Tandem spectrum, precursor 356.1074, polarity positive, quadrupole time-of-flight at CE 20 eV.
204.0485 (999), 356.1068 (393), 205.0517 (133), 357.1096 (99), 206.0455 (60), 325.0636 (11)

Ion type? [M+H]+. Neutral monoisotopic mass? 355.0991. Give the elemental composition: C18H17N3O3S. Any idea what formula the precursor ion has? C18H18N3O3S+. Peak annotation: 204.0485 C11H10NOS+. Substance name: 1-{[2-(2-methoxyphenyl)-1,3-thiazol-4-yl]methyl}-N-methyl-6-oxo-1,6-dihydropyridine-3-carboxamide. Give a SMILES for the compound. CNC(=O)c1ccc(=O)n(Cc2csc(-c3ccccc3OC)n2)c1.
